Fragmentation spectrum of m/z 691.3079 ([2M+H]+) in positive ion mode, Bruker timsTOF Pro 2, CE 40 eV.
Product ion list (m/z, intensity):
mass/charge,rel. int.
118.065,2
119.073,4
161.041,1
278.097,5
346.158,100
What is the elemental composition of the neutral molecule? C18H23N3O2S
Structure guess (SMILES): Cc1nn(CC2CCC2)c(C)c1S(=O)(=O)N1CCc2ccccc21
